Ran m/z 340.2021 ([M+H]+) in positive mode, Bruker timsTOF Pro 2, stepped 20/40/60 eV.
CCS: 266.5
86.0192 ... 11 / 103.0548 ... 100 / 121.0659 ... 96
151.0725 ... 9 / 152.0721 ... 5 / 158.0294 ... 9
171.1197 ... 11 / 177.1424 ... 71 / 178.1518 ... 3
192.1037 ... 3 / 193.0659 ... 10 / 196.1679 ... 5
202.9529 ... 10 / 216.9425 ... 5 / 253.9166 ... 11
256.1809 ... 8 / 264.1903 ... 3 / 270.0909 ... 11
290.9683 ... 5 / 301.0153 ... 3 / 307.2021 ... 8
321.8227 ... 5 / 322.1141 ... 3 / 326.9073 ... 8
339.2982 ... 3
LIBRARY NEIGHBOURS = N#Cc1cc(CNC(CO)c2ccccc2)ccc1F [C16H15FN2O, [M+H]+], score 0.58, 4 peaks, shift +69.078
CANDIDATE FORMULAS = C20H25N3O2 (+0.4 ppm), C18H30NO3P (-4.4 ppm), C8H22F5N9 (+8.8 ppm); 28 CHNOPSFCl formulas within 10 ppm
FORMULA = C20H25N3O2
SMILES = Cc1cccc(N2CCN(C(=O)NC(C)c3cccc(O)c3)CC2)c1
